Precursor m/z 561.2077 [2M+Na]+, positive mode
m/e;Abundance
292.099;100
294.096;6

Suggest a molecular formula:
C13H19NO3S
Label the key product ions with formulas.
292.099 C13H19NNaO3S+
How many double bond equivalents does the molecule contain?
5
Instrument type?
Bruker timsTOF Pro 2
Which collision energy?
20 eV
CCS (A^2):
240.5
